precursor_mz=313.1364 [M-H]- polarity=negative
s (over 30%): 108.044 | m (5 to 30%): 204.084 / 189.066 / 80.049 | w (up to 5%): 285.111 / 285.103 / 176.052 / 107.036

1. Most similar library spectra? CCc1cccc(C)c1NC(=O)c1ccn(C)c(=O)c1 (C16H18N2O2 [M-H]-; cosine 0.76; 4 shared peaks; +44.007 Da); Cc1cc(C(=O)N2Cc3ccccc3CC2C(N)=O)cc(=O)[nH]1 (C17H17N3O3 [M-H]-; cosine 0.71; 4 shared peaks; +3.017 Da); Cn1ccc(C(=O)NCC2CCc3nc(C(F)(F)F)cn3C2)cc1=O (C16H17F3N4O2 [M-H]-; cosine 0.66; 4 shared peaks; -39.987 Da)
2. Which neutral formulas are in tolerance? C15H20F2N2O3 (-1.7 ppm), C12H27ClN2O3S (+1.9 ppm), C18H19FN2O2 (+2.0 ppm); 38 CHNOPSFCl formulas within 10 ppm
3. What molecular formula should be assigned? C18H19FN2O2
4. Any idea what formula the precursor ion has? C18H18FN2O2-
5. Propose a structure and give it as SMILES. Cn1cc(C(=O)NCC2(c3ccc(F)cc3)CCC2)ccc1=O
6. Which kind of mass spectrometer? Bruker timsTOF Pro 2
7. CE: 40 eV
8. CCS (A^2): 180.0
